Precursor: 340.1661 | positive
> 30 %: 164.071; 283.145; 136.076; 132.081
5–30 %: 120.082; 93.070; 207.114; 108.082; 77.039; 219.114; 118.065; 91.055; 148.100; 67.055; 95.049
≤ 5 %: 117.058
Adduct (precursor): [M+H]+. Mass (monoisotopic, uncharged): 339.1583. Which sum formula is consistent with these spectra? C19H21N3O3. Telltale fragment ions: 77.039 = phenyl. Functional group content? amide; lactam; benzene ring; pyridine; piperazine. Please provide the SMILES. CC(C)c1cc(C(=O)N2CCN(c3ccccc3)C(=O)C2)cc(O)n1. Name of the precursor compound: 4-[2-hydroxy-6-(propan-2-yl)pyridine-4-carbonyl]-1-phenylpiperazin-2-one. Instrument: Bruker timsTOF Pro 2. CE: 40 eV. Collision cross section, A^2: 188.2.
